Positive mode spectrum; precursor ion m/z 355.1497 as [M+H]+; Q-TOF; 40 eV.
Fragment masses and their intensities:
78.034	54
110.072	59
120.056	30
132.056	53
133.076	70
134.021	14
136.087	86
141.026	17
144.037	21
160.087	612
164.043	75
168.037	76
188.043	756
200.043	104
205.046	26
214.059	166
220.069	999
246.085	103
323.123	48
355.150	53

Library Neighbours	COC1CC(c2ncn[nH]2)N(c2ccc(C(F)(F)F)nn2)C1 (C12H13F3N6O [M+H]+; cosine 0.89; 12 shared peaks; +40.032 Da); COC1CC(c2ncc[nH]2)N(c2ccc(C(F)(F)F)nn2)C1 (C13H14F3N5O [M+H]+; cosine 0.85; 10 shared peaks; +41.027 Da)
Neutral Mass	354.1416
Candidate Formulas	C15H28FO4PS (-1.6 ppm), C15H17F3N6O (+2.3 ppm), C12H21F3N6OS (-7.2 ppm); 75 CHNOPSFCl formulas within 10 ppm
Formula	C15H17F3N6O
Rdbe	9
Smiles	COC1CC(c2nc(C3CC3)n[nH]2)N(c2ccc(C(F)(F)F)nn2)C1
